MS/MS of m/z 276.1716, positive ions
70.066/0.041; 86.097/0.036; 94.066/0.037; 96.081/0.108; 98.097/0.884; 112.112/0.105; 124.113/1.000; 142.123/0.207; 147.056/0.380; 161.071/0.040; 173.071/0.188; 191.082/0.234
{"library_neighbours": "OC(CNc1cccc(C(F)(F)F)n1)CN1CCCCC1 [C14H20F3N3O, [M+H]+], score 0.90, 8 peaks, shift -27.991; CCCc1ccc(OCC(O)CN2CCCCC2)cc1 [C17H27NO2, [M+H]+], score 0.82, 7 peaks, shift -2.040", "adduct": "[M+H]+", "formula": "C15H21N3O2", "fragments": "191.082 C10H11N2O2+; 173.071 C10H9N2O+; 147.056 C8H7N2O+; 142.123 C8H16NO+; 124.113 C8H14N+; 112.112 C7H14N+; 98.097 C6H12N+; 96.081 C6H10N+", "neutral_losses": "C5H11N (piperidine) to 191.082", "smiles": "OC(CNc1nc2ccccc2o1)CN1CCCCC1", "instrument": "Bruker timsTOF Pro 2", "collision_energy": "40 eV", "ccs": "162.9"}
